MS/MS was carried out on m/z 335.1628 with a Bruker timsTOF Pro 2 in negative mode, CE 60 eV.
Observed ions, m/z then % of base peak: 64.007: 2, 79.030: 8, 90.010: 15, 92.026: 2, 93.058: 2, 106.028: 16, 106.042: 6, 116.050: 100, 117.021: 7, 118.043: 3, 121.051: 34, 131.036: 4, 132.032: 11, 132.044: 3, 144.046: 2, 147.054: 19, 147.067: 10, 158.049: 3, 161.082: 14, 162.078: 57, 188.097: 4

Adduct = [M-H]-
Formula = C18H20N6O
Smiles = c1ccc2c(c1)CN(C(=O)C(C)Nc1nc(C)nc3c1cnn3C)C2
Name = (2S)-1-(2,3-dihydro-1H-isoindol-2-yl)-2-({1,6-dimethyl-1H-pyrazolo[3,4-d]pyrimidin-4-yl}amino)propan-1-one
